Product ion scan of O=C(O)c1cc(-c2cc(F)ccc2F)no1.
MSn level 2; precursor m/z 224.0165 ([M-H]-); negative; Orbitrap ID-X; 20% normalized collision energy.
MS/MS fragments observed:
strong [over 30%]: 41.0028; 138.0155
medium [5 to 30%]: 224.0158 [C10H4F2NO3-]; 160.0197 [C9H3FNO-]; 180.0261 [C9H4F2NO-]
weak [up to 5%]: 41.9981; 118.0094; 65.9980 [C3NO-]
